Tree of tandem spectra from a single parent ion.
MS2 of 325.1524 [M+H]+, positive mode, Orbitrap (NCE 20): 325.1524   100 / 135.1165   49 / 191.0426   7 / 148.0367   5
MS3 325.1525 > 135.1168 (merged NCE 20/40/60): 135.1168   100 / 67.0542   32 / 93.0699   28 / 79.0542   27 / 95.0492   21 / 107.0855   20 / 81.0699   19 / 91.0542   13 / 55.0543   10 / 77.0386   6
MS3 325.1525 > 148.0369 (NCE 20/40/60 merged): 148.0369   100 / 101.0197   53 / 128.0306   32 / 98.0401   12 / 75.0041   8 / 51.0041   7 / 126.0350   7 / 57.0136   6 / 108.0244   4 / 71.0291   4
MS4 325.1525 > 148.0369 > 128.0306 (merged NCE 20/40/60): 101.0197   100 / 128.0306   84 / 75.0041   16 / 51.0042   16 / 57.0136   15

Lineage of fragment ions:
C17H20F3N2O+ -(C7H5F3N2O)-> C10H15+
C17H20F3N2O+ -(C11H15NO)-> C6H5F3N+ -(FH)-> C6H4F2N+
FORMULA	C17H19F3N2O
SMILES	c1cc(F)c(F)c(F)c1NC(=O)NC12CC3CC(CC(C3)C1)C2
